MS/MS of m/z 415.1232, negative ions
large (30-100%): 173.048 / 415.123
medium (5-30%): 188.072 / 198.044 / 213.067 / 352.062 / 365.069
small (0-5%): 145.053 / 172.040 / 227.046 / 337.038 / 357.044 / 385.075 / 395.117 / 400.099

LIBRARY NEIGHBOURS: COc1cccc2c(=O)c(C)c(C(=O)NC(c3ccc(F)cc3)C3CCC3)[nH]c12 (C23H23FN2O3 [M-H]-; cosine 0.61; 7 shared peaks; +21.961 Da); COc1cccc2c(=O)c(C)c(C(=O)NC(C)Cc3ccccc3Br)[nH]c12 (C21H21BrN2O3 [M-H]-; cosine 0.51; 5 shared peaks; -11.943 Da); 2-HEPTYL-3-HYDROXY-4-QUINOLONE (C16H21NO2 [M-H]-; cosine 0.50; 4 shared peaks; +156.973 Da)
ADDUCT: [M-H]-
NEUTRAL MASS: 416.1303
FORMULA: C22H22ClFN2O3
SMILES: COc1cccc2c(=O)c(C)c(C(=O)NC(c3ccc(Cl)cc3F)C(C)C)[nH]c12
INSTRUMENT: Bruker timsTOF Pro 2
COLLISION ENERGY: 20/40/60 eV combined
CCS: 201.6
